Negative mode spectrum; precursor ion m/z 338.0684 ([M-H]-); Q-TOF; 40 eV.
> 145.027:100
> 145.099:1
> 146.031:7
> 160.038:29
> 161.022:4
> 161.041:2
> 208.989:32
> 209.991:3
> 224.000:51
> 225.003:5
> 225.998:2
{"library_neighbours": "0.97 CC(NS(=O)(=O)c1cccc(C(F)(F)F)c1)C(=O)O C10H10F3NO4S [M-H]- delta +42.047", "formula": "C13H16F3NO4S", "precursor_ion": "C13H15F3NO4S-", "fragments": "224.000 C7H5F3NO2S-; 208.989 C7H4F3O2S-; 145.027 C7H4F3-", "rdbe": "5", "smiles": "CC(C)CC(NS(=O)(=O)c1cccc(C(F)(F)F)c1)C(=O)O"}
